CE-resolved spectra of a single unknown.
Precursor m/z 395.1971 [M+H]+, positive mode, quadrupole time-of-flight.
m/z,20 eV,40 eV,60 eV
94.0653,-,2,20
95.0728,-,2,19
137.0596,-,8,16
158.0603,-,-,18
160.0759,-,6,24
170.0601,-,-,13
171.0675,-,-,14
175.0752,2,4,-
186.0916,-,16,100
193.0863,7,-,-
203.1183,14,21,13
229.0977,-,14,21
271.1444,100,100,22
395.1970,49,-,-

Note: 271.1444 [C16H19N2O2+] is the top peak at low CE, replaced by 186.0916 [C12H12NO+] once the energy is high.
Assign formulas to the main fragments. 271.1444 C16H19N2O2+; 229.0977 C13H13N2O2+; 203.1183 C12H15N2O+; 186.0916 C12H12NO+; 170.0601 C11H8NO+; 160.0759 C10H10NO+; 158.0603 C10H8NO+; 137.0596 C8H9O2+. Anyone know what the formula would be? C23H26N2O4. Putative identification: 1-[4-(1,3-benzoxazol-2-yl)piperidin-1-yl]-4-(4-methoxyphenoxy)butan-1-one. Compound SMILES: C1(c2nc3ccccc3o2)CCN(C(=O)CCCOc2ccc(OC)cc2)CC1.
